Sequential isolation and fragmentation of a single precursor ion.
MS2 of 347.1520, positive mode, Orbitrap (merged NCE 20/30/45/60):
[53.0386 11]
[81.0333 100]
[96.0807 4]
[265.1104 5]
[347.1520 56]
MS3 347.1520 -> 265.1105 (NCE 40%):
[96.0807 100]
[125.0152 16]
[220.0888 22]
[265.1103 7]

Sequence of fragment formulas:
C19H24ClN2O2+ -(C5H6O)-> C14H18ClN2O+
- Ion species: [M+H]+
- Give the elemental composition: C19H23ClN2O2
- Top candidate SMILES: O=C(Cc1ccc(Cl)cc1)NCC1CCN(Cc2ccco2)CC1
